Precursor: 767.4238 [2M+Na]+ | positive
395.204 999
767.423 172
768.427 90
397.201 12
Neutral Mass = 372.2161
Formula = C20H28N4O3
Instrument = Bruker timsTOF Pro 2
Collision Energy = 20 eV
Ccs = 285.5
